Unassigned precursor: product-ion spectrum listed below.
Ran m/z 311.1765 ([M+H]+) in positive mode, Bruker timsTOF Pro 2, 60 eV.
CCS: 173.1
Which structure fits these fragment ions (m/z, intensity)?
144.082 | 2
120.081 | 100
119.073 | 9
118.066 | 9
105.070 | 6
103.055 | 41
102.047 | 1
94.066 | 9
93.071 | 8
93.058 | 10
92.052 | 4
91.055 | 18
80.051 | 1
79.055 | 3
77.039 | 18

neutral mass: 310.1681
precursor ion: C19H23N2O2+
fragments: 120.081 C8H10N+, 103.055 C8H7+, 77.039 C6H5+
diagnostic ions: 91.055 = benzyl/tropylium; 77.039 = phenyl
formula: C19H22N2O2
rdbe: 10
groups: amide, benzene ring
smiles: CC(=O)Nc1cccc(C(C)NC(=O)CCc2ccccc2)c1
